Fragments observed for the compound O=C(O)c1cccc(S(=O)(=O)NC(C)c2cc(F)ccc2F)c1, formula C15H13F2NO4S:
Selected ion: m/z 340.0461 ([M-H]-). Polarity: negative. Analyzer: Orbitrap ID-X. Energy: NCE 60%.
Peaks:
[
61.970:5
63.962:8
64.970:7
79.981:38
92.051:2
93.015:11
113.021:100
141.002:3
156.013:2
157.011:3
]
